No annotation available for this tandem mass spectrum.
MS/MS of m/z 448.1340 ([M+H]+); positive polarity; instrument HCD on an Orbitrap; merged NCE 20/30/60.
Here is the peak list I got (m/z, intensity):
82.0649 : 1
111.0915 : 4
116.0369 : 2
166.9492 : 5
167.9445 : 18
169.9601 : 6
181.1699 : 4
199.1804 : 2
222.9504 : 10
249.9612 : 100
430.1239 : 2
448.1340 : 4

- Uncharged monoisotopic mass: 447.1270
- Parent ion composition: C20H27BrN5O2+
- Base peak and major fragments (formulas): 249.9612 C9H5BrN3O+; 181.1699 C11H21N2+; 169.9601 C6H5BrN+; 167.9445 C6H3BrN+; 166.9492 C7H4Br+; 111.0915 C6H11N2+
- What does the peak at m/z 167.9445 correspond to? C6H3BrN+
- Neutral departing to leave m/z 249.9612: C11H22N2O
- Best-fit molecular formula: C20H26BrN5O2
- In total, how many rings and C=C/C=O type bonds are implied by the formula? 10
- Detected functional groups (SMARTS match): amide, benzene ring, piperidine, aryl bromide
- Resolved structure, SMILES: CCCC(C)NC(=O)C1CCCN(C(=O)c2ccc(Br)cc2-n2cncn2)C1
